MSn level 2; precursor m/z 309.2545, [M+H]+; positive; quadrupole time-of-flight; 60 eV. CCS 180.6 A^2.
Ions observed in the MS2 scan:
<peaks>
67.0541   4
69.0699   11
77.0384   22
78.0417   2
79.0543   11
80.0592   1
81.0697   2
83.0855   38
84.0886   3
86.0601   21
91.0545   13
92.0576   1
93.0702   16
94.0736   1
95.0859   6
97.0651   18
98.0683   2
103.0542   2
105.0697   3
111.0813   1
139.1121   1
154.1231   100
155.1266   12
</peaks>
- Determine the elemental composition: C18H32N2O2
- Proposed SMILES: CC1(C)C(NCCNC(=O)CC2CCCC2)C2CCCOC21
